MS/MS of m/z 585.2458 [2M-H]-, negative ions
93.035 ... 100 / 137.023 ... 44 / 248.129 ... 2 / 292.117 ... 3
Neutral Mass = 293.1263
Formula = C15H19NO5
Fragments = 292.117 C15H18NO5-; 137.023 C7H5O3-; 93.035 C6H5O-
Groups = carboxylic acid; amide; benzene ring
Smiles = O=C(O)c1ccc(OCCNC(=O)C2CCOCC2)cc1
Instrument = Bruker timsTOF Pro 2
Collision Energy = 60 eV
Ccs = 236.1
